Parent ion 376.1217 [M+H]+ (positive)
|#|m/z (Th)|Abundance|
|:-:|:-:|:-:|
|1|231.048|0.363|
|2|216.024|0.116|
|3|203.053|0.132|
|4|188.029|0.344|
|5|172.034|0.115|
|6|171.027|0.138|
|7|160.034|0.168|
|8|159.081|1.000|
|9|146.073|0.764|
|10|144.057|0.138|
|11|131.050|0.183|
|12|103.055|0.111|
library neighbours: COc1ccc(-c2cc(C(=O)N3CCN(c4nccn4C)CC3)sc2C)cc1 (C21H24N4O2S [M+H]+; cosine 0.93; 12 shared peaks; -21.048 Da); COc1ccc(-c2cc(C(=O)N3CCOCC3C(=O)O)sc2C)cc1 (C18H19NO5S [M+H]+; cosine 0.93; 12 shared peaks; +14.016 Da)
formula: C19H21NO5S
fragments: 231.048 C13H11O2S+; 203.053 C12H11OS+; 188.029 C11H8OS+; 171.027 C11H7S+; 160.034 C10H8S+
smiles: COc1ccc(-c2cc(C(=O)N3CC(C)OC(C(=O)O)C3)sc2C)cc1
name: rac-(2R,6S)-4-[4-(4-methoxyphenyl)-5-methylthiophene-2-carbonyl]-6-methylmorpholine-2-carboxylic acid
instrument: Bruker timsTOF Pro 2
collision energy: 60 eV
ccs: 193.4
